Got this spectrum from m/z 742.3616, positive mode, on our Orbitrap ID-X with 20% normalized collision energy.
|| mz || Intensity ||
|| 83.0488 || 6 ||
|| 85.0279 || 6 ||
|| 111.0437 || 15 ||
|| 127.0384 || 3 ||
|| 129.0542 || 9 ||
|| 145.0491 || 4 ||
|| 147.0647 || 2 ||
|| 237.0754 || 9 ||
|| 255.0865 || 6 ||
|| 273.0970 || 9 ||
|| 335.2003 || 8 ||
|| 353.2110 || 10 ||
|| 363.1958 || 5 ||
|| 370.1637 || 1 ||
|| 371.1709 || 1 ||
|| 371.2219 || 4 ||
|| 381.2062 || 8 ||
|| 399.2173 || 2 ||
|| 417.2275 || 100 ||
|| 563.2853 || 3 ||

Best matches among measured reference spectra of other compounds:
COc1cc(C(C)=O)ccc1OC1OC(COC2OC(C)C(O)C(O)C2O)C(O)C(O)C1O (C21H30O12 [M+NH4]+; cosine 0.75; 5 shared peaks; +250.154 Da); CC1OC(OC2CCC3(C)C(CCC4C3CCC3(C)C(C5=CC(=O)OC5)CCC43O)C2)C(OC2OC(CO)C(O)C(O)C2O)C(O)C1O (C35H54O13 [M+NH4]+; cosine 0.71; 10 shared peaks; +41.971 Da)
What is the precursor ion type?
[M+NH4]+
Give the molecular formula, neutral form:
C36H52O15
What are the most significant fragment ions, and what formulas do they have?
417.2275 C24H33O6+; 381.2062 C24H29O4+; 353.2110 C23H29O3+; 335.2003 C23H27O2+; 273.0970 C12H17O7+; 237.0754 C12H13O5+; 129.0542 C6H9O3+; 111.0437 C6H7O2+
What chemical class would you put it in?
Steroids and steroid derivatives / Steroid lactones
Assign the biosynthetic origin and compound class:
Terpenoids; Steroids; Bufadienolides
Substructure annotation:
aldehyde, alcohol, glycoside, steroid-type tetracycle
Structure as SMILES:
CC1OC(OC2CCC3(C=O)C4CCC5(C)C(c6ccc(=O)oc6)CCC5(O)C4CCC3(O)C2)C(O)C(O)C1OC1OC(CO)C(O)C(O)C1O
Molecule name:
Hellebrin
